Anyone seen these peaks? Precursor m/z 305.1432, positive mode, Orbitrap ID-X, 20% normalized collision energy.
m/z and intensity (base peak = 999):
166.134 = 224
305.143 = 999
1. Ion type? [M+H]+
2. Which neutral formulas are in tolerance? C15H20N4OS (+0.5 ppm), C10H23F2N2O4P (-1.4 ppm), C12H21FN4O2S (-3.3 ppm), C12H18F2N4O3 (+4.0 ppm); 17 CHNOPSFCl formulas within 5 ppm
3. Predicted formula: C15H20N4OS
4. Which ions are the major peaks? 166.134 C9H16N3+
5. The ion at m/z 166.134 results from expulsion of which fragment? C6H5NOS
6. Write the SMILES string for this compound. c1ncc(CCC(=O)N2CCC(c3cc(C)[nH]n3)CC2)s1
